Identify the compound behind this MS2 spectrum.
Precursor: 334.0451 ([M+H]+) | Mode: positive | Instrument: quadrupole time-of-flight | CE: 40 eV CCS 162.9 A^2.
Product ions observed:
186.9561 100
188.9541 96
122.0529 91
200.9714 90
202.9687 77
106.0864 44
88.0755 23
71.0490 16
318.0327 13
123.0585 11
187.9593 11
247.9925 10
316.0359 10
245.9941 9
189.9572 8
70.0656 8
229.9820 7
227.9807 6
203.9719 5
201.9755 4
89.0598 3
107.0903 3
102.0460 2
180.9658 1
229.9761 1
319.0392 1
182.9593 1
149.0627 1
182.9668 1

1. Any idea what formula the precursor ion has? C13H18BrFNO3+
2. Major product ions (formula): 200.9714 C8H7BrF+; 186.9561 C7H5BrF+; 122.0529 C8H7F+
3. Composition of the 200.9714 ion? C8H7BrF+
4. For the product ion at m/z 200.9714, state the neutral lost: C5H11NO3
5. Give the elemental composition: C13H17BrFNO3
6. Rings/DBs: 5
7. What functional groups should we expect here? amide; alcohol; benzene ring; aryl fluoride; aryl bromide
8. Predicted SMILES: CC(CO)(CO)NC(=O)CCc1ccc(Br)cc1F
9. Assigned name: 3-(4-bromo-2-fluorophenyl)-N-(1,3-dihydroxy-2-methylpropan-2-yl)propanamide
